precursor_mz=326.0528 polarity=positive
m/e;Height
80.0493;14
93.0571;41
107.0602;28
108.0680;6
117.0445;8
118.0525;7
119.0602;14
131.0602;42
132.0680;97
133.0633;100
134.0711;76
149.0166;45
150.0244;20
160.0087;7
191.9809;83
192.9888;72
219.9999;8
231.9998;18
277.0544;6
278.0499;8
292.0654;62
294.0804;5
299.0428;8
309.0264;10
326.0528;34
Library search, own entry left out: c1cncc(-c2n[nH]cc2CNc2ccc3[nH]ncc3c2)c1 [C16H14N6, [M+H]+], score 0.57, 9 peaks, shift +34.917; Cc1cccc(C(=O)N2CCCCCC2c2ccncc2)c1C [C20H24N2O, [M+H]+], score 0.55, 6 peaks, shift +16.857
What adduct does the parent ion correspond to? [M+H]+
Which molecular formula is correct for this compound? C15H11N5S2
What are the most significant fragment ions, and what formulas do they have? 107.0602 C6H7N2+, 93.0571 C6H7N+, 80.0493 C5H6N+
Which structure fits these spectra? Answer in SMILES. Cc1ccncc1Nc1nc(-c2ccc3nsnc3c2)cs1
Which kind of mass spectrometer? Orbitrap ID-X
Energy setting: 60% (normalized)
